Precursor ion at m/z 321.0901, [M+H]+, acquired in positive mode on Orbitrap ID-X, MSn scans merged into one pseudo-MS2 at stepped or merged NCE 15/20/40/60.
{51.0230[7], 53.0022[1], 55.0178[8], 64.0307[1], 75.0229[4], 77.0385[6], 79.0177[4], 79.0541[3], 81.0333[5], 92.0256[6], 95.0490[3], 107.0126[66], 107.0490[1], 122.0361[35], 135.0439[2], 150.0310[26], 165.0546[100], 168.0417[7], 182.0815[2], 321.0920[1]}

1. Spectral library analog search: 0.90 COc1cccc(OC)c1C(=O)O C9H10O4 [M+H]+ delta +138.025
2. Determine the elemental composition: C15H16N2O4S
3. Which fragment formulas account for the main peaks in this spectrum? 165.0546 C9H9O3+; 150.0310 C8H6O3+; 122.0361 C7H6O2+
4. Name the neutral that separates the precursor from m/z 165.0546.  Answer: C6H8N2OS
5. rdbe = 9
6. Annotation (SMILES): COc1cccc(OC)c1C(=O)NC(=S)NCc1ccco1
